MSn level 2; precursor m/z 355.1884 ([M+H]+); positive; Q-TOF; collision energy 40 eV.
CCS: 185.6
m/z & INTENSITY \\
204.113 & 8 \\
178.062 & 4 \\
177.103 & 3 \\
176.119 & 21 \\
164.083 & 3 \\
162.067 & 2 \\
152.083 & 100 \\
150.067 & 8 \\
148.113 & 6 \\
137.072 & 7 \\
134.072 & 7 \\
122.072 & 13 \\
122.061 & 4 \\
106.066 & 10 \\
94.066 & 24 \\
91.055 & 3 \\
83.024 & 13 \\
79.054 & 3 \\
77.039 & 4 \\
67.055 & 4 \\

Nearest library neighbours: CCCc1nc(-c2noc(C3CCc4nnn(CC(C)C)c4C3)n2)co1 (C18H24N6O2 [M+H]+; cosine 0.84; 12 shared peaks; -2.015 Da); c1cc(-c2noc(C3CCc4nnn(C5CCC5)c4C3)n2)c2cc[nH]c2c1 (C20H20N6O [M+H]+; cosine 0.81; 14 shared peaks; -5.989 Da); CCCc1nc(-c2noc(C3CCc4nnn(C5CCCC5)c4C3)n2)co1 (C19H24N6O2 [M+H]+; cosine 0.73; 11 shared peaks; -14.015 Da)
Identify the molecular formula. C18H22N6O2
In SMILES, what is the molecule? CCCc1nc(-c2noc(C3CCc4nnn(C5CCC5)c4C3)n2)co1
